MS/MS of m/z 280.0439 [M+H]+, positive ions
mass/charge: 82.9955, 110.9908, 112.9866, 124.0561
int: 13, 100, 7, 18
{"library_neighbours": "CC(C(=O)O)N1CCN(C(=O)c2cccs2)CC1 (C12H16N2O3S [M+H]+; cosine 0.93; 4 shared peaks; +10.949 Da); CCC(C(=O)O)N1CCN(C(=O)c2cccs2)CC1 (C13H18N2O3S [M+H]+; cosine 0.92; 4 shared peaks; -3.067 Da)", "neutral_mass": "279.0365", "formula": "C13H10FNO3S", "groups": "carboxylic acid, amide, benzene ring, thiophene, aryl fluoride", "smiles": "O=C(NC(C(=O)O)c1ccccc1F)c1ccsc1", "instrument": "Bruker timsTOF Pro 2", "collision_energy": "stepped 20/40/60 eV", "ccs": "156.0"}
